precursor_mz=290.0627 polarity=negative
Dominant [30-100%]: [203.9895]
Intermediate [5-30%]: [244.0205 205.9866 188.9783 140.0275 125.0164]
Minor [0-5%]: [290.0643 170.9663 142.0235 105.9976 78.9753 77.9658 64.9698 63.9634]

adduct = [M-H]-
neutral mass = 291.0696
formula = C12H18ClNO3S
fragments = 244.0205 C10H11ClNO2S-; 203.9895 C7H7ClNO2S-; 188.9783 C7H6ClO2S-; 125.0164 C7H6Cl-; 77.9658 NO2S-
smiles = CCC(CCO)NS(=O)(=O)c1cccc(Cl)c1C
instrument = Bruker timsTOF Pro 2
collision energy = 40 eV
ccs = 159.8
